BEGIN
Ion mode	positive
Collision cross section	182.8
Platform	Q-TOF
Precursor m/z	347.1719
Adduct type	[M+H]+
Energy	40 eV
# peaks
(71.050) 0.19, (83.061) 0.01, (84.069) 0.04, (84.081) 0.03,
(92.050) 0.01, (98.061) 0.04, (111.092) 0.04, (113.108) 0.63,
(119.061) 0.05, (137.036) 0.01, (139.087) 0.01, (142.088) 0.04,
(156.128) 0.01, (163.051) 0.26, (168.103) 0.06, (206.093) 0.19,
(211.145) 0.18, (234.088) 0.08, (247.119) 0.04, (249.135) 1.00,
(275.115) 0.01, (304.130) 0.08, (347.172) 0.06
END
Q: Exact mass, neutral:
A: 346.1641
Q: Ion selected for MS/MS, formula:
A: C17H23N4O4+
Q: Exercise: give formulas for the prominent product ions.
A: 249.135 C12H17N4O2+; 206.093 C10H12N3O2+; 163.051 C8H7N2O2+; 113.108 C6H13N2+; 71.050 C4H7O+
Q: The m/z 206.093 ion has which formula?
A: C10H12N3O2+
Q: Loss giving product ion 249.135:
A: C5H6O2
Q: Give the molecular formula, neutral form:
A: C17H22N4O4
Q: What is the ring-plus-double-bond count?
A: 9
Q: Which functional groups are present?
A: amide; tertiary amine; pyridine; piperazine
Q: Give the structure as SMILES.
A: O=C(C1CCCO1)N1CCN(CCn2c(=O)oc3cccnc32)CC1
